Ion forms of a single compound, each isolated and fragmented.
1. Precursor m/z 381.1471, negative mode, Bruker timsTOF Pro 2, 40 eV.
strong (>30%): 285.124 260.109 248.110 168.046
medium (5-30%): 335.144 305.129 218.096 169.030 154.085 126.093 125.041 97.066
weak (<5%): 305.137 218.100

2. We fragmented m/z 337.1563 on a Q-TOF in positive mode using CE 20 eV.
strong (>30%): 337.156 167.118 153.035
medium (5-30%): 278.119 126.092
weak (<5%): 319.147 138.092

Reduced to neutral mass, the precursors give 336.1489 from 381.1471 as [M+HCOO]-; 336.1490 from 337.1563 as [M+H]+.
{"formula": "C17H21FN2O4", "fragments": "from the [M+HCOO]- precursor, 285.124 C16H17N2O3-, 260.109 C15H15FNO2-, 248.110 C14H15FNO2-, 168.046 C8H7FNO2-, 125.041 C7H6FO-", "smiles": "CNC(=O)C12CCOCC1CN(C(=O)c1ccc(CO)c(F)c1)C2"}
